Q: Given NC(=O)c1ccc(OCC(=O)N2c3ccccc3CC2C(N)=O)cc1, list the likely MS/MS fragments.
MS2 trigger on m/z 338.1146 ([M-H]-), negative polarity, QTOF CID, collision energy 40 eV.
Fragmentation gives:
{136.041, 100}
{93.035, 51}
{118.029, 22}
CCS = 183.7
